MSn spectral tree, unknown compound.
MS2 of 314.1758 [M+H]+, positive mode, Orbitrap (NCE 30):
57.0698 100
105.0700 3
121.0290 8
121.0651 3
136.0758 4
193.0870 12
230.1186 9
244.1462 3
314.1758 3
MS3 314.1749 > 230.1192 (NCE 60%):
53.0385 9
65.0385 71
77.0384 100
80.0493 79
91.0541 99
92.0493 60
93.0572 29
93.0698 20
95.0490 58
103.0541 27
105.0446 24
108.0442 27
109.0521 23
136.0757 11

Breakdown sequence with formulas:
C19H24NO3+ -(C5H8O)-> C14H16NO2+
formula: C19H23NO3
smiles: CC(C)(C)C(=O)Nc1ccccc1OCCOc1ccccc1
